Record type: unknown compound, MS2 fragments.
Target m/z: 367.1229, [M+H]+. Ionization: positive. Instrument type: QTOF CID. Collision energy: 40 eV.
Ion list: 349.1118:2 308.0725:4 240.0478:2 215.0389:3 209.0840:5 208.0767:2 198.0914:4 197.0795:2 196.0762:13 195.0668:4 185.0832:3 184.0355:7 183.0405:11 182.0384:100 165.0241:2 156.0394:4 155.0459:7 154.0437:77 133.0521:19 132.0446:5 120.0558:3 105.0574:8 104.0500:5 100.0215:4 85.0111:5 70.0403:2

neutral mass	366.1150
precursor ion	C19H19N4O2S+
formula	C19H18N4O2S
groups	amide, thioether, benzene ring
smiles	O=C(CSc1nncn1C1CC1)Nc1ccc(Oc2ccccc2)cc1
